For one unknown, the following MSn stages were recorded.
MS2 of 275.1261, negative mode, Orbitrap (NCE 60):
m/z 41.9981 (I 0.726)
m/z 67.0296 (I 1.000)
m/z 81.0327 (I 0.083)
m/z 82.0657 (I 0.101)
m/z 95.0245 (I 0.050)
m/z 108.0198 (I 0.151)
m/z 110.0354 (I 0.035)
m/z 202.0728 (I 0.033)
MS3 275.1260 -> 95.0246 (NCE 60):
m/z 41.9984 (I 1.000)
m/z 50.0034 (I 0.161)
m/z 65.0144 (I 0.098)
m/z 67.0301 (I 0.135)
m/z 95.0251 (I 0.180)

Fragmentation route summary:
C12H15N6O2- -(C8H12N4O)-> C4H3N2O-
{"adduct": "[M-H]-", "formula": "C12H16N6O2", "smiles": "NC(=O)Cn1cc(NC(=O)c2ccnn2C(C)C)cn1"}
